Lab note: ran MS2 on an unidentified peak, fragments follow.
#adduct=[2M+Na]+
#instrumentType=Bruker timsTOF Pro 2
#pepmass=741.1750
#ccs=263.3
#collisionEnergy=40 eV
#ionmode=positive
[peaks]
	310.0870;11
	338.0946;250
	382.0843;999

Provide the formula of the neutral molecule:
C17H17N3O4S
What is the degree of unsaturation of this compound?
11
Top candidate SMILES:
COc1ccccc1CN(C)C(=O)Cn1nc(-c2cccs2)oc1=O
Identify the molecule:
N-[(2-methoxyphenyl)methyl]-N-methyl-2-[2-oxo-5-(thiophen-2-yl)-2,3-dihydro-1,3,4-oxadiazol-3-yl]acetamide
